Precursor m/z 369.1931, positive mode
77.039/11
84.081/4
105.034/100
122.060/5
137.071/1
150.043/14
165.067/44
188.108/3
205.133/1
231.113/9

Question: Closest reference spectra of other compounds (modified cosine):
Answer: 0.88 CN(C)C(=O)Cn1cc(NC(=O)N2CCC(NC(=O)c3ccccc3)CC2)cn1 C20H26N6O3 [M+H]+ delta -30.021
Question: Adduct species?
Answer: [M+H]+
Question: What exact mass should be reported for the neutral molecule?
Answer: 368.1848
Question: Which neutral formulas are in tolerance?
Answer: C13H24N10OS (+0.8 ppm), C19H29ClN2O3 (-2.3 ppm), C20H24N4O3 (+2.7 ppm), C13H21FN10O2 (+6.9 ppm), C10H28N10OS2 (-8.3 ppm); 58 CHNOPSFCl formulas within 10 ppm
Question: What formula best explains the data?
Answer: C20H24N4O3
Question: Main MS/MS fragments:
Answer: 231.113 C13H15N2O2+, 165.067 C8H9N2O2+, 150.043 C7H6N2O2+, 105.034 C7H5O+, 77.039 C6H5+
Question: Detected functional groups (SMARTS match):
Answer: amide; methoxy; urea; benzene ring; pyridine; piperidine
Question: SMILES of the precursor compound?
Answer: COc1ncc(C)cc1NC(=O)N1CCC(NC(=O)c2ccccc2)CC1
Question: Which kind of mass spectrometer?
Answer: Bruker timsTOF Pro 2
Question: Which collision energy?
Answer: 40 eV
Question: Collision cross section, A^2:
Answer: 190.6
